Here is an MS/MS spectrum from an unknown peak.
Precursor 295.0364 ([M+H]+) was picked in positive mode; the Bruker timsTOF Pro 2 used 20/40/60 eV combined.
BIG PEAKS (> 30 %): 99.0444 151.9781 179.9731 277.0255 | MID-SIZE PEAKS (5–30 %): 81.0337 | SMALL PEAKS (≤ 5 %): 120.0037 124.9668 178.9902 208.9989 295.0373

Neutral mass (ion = [M+H]+): 295.0364 - 1.0073 = 294.0291 Da.
Got 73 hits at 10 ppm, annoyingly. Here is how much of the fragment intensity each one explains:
C10H9F3N2O3S +1.8 ppm, 100%
C7H10F4N2O4S -2.1 ppm, 99%
C7H8ClFN6O4 +4.0 ppm, 100%
Although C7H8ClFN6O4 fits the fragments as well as C10H9F3N2O3S does, the formula is C10H9F3N2O3S (+1.8 ppm, RDBE 6).
Identify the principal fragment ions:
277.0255 C10H8F3N2O2S+, loss of water (H2O)
179.9731 C5HF3NOS+, loss of C5H9NO2
151.9781 C4HF3NS+, loss of C6H9NO3
99.0444 C5H7O2+, loss of C5H3F3N2OS
81.0337 C5H5O+, loss of C5H5F3N2O2S
Fragment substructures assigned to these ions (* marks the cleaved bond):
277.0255 *C(=O)C1(CNC(=O)c2ncsc2C(F)(F)F)CC1
179.9731 *C(=O)c1ncsc1C(F)(F)F
151.9781 *c1ncsc1C(F)(F)F
99.0444 *CC1(C(=O)O)CC1
What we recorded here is 1-({[5-(trifluoromethyl)-1,3-thiazol-4-yl]formamido}methyl)cyclopropane-1-carboxylic acid, with formula C10H9F3N2O3S and SMILES O=C(NCC1(C(=O)O)CC1)c1ncsc1C(F)(F)F.
Isomers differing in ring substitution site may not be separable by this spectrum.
